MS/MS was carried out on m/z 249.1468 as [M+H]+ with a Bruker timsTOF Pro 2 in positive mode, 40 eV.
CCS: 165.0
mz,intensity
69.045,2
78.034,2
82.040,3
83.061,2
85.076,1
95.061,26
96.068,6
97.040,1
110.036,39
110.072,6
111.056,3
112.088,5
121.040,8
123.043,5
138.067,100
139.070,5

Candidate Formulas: C8H17FN6O2 (-0.7 ppm), C11H16N6O (+3.9 ppm), C8H20N6OS (-9.7 ppm); 12 CHNOPSFCl formulas within 10 ppm
Formula: C11H16N6O
Fragments: 138.067 C6H8N3O+; 121.040 C6H5N2O+; 112.088 C5H10N3+; 110.072 C5H8N3+; 110.036 C4H4N3O+; 96.068 C5H8N2+; 95.061 C5H7N2+
Smiles: CCn1cc(NC(=O)Nc2c(C)n[nH]c2C)cn1
Name: 1-(3,5-dimethyl-1H-pyrazol-4-yl)-3-(1-ethyl-1H-pyrazol-4-yl)urea
